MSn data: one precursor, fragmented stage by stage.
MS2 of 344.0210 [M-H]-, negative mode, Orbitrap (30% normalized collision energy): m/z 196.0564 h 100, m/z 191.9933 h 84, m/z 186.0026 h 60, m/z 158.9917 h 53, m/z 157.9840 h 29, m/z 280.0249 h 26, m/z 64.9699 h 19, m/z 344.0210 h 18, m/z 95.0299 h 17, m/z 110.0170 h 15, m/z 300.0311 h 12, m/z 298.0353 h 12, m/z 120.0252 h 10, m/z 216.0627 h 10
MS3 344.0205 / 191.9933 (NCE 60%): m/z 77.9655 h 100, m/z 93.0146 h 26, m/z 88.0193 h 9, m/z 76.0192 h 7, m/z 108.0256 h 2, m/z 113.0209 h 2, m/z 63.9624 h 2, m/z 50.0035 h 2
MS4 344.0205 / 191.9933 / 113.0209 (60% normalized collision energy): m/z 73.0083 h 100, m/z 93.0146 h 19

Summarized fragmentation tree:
C14H9F3NO4S-, minus C8H5FO2 gives C6H4F2NO2S-, minus HNO2S gives C6H3F2-
- Give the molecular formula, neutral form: C14H10F3NO4S
- Structural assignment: Fc1ccc(S(=O)(=O)NCc2cc(C(=O)O)ccc2F)c(F)c1
